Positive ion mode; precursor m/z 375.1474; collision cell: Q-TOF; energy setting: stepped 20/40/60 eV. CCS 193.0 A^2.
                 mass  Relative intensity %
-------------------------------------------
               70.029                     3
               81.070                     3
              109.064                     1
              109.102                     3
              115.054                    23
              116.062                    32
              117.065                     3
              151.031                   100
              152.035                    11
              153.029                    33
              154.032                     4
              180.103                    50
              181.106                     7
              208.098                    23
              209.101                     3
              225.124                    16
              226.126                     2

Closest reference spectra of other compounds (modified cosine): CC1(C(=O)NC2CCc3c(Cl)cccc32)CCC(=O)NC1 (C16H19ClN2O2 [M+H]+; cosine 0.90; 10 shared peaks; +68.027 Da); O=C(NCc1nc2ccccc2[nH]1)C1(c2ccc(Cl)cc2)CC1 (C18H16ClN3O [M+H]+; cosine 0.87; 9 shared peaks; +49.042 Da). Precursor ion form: [M+H]+. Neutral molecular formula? C20H23ClN2O3. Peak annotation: 180.103 C10H14NO2+, 151.031 C9H8Cl+, 116.062 C9H8+. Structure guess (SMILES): CC(C(=O)NC1CCc2cc(Cl)ccc21)N1C(=O)C2CCCCC2C1=O.
